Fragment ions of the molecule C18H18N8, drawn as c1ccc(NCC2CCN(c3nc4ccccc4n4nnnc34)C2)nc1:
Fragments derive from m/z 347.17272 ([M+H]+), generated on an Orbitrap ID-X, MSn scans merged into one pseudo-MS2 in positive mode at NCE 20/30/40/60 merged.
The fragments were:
MZ: [96.04435,107.06036,119.06038,133.07608,144.05567,159.09172,225.11372,319.16683]
y: [29,70,22,27,28,48,100,61]
ann: [null,"C6H7N2+","C7H7N2+","C8H9N2+",null,"C10H11N2+",null,null]
